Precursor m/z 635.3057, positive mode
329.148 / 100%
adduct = [2M+Na]+
formula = C16H22N2O4
instrument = Bruker timsTOF Pro 2
collision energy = stepped 20/40/60 eV
ccs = 266.3
